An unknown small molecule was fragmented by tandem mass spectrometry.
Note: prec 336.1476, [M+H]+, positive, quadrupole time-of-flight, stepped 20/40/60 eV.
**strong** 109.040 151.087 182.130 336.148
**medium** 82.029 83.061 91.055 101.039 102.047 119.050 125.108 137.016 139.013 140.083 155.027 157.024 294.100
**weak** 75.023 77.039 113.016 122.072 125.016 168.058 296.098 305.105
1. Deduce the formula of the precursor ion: C17H23ClN3O2+
2. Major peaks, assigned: 182.130 C9H16N3O+; 151.087 C8H11N2O+; 140.083 C6H10N3O+; 137.016 C8H6Cl+; 109.040 C5H5N2O+; 102.047 C8H6+; 91.055 C7H7+; 83.061 C4H7N2+
3. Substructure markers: 91.055 = benzyl/tropylium
4. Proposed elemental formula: C17H22ClN3O2
5. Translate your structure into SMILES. Cc1nn(C(C)C)cc1C(=O)N(C)C(CO)c1ccc(Cl)cc1
